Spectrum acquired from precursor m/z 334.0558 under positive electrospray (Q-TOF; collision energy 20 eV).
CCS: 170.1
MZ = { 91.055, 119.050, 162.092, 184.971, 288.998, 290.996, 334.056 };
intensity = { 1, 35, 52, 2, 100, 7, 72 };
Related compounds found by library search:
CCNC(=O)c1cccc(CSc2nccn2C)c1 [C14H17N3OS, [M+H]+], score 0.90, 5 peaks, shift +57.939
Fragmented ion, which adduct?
[M+H]+
Molecular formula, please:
C15H16BrN3O
Label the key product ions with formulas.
288.998 C13H10BrN2O+; 162.092 C10H12NO+; 119.050 C8H7O+
Can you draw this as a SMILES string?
CCNC(=O)c1cccc(CNc2ncccc2Br)c1
Proposed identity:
3-{[(3-bromopyridin-2-yl)amino]methyl}-N-ethylbenzamide
